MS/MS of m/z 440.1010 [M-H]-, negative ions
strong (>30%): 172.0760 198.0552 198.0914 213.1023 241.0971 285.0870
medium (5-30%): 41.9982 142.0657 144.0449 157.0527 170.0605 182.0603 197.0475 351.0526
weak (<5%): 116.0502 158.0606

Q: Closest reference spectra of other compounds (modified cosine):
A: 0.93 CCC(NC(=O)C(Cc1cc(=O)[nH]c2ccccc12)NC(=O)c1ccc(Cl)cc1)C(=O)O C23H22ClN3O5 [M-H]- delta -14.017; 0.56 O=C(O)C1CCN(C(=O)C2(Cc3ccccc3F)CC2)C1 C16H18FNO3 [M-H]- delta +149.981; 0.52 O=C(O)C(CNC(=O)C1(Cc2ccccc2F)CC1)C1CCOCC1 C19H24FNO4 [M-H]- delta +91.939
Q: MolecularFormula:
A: C22H20ClN3O5
Q: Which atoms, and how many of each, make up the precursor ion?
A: C22H19ClN3O5-
Q: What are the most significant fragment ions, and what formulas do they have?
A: 285.0870 C15H13N2O4-, 198.0552 C12H8NO2-, 172.0760 C11H10NO-
Q: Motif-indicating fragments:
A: 41.9982 = cyanate
Q: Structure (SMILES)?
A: CC(NC(=O)C(Cc1cc(=O)[nH]c2ccccc12)NC(=O)c1ccc(Cl)cc1)C(=O)O
Q: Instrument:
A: Orbitrap ID-X, MSn scans merged into one pseudo-MS2
Q: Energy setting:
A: stepped or merged NCE 20/30/40/60
